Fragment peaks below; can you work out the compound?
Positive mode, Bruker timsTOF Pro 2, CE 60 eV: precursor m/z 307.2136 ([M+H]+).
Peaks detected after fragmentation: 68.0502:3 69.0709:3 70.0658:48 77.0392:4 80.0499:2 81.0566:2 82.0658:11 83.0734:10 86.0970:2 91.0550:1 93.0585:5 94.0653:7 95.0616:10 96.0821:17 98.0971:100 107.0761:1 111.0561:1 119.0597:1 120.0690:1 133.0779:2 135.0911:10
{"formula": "C16H26N4O2", "smiles": "CN1CCC(OCC(=O)N2CCCC2c2cnn(C)c2)CC1", "name": "1-[2-(1-methyl-1H-pyrazol-4-yl)pyrrolidin-1-yl]-2-[(1-methylpiperidin-4-yl)oxy]ethan-1-one"}
